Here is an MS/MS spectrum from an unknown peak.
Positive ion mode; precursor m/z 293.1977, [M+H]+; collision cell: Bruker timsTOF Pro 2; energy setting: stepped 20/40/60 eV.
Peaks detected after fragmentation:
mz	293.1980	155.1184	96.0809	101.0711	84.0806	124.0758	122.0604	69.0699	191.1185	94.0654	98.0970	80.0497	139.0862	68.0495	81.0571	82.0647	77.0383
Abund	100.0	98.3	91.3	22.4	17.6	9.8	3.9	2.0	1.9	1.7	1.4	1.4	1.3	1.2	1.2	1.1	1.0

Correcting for [M+H]+, the parent compound comes out at 293.1977 - 1.0073 = 292.1904 Da.
10 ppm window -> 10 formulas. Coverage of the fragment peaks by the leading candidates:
C8H24N10S -0.6 ppm, 98%
C15H24N4O2 +1.7 ppm, 100%
C10H25ClN8 +4.6 ppm, 94%
C8H21FN10O +7.0 ppm, 98%
Fragment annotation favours C15H24N4O2, with a +1.7 ppm error and RDBE of 6.
Identify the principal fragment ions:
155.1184 C8H15N2O+, loss of C7H10N2O
124.0758 C7H10NO+, loss of C8H15N3O
101.0711 C4H9N2O+, loss of C11H16N2O
96.0809 C6H10N+, loss of C9H15N3O2
84.0806 C5H10N+, loss of C10H15N3O2; tetrahydropyridinium (piperidine type)
Annotated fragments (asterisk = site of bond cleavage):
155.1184 *C1CCN(CC(=O)NC)CC1
124.0758 *Cc1cccc(OC)n1
96.0809 *CN1CCC(*)CC1
84.0806 *C1CCN(*)CC1
Our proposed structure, CNC(=O)CN1CCC(NCc2cccc(OC)n2)CC1, matches the formula C15H24N4O2.
